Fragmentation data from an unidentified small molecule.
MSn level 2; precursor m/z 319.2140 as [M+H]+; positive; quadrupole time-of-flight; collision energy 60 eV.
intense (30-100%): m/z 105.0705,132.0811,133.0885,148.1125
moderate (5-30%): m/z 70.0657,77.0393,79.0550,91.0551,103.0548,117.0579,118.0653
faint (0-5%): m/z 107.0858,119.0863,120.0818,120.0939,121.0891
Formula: C17H26N4O2
Groups: amide; aniline nitrogen; urea; benzene ring; pyrrolidine
Smiles: CNC(=O)C1CCCN1C(=O)NCc1ccc(C)cc1N(C)C
